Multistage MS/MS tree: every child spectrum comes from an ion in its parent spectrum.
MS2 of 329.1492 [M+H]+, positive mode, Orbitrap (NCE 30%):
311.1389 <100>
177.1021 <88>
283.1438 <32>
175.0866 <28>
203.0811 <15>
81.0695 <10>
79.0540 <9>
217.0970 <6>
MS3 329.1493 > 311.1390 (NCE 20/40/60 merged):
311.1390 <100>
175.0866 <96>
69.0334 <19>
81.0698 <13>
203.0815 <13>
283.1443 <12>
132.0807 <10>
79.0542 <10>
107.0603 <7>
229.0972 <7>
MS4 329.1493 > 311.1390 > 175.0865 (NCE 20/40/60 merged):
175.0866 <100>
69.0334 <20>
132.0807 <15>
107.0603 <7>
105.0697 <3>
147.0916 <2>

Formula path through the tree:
C18H21N2O4+ -(H2O)-> C18H19N2O3+ -(C8H8O2)-> C10H11N2O+
FORMULA: C18H20N2O4
SMILES: C1=CCC(C(=O)O)C(C(=O)Nc2ccc(N3CCCC3=O)cc2)C1
